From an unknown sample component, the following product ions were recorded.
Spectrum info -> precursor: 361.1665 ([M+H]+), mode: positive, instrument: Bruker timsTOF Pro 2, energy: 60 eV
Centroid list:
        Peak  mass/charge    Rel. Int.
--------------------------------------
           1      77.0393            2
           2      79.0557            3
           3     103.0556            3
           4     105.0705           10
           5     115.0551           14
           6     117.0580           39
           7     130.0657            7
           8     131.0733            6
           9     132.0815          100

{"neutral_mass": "360.1586", "precursor_ion": "C21H21N4O2+", "formula": "C21H20N4O2", "rdbe": "14", "smiles": "Cc1cc(Oc2ncccn2)ccc1NC(=O)CN1CCc2ccccc21"}
